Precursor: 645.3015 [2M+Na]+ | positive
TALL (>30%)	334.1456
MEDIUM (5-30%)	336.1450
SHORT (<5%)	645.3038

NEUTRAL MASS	311.1555
FORMULA	C16H25NO3S
PRECURSOR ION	C32H50N2NaO6S2+
FRAGMENTS	334.1456 C16H25NNaO3S+
INSTRUMENT	Bruker timsTOF Pro 2
COLLISION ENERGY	20/40/60 eV combined
CCS	250.5
